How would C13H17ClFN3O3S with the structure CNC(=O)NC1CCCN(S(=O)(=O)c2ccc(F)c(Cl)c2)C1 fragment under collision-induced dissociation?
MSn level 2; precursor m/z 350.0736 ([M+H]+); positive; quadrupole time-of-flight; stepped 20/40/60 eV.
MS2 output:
350.075 51
319.032 54
293.053 642
276.027 999
221.980 198
192.953 550
156.997 231
128.991 730
108.985 65
83.073 21
82.066 21
Ion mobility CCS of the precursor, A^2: 174.9
